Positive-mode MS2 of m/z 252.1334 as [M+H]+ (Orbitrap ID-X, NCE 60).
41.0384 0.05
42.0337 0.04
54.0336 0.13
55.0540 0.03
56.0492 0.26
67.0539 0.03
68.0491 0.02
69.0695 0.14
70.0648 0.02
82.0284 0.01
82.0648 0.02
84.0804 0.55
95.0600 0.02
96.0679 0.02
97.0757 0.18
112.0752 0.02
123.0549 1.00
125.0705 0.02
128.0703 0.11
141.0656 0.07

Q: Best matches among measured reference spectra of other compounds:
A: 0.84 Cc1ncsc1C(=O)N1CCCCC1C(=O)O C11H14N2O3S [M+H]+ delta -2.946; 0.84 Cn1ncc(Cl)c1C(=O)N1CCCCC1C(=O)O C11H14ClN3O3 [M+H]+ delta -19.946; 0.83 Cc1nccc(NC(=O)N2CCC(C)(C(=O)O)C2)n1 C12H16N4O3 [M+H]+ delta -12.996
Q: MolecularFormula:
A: C12H17N3O3
Q: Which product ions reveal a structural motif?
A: 84.0804 = tetrahydropyridinium (piperidine type)
Q: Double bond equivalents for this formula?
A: 6
Q: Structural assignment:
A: Cc1cc(C(=O)N2CCCCC2C(=O)O)n(C)n1
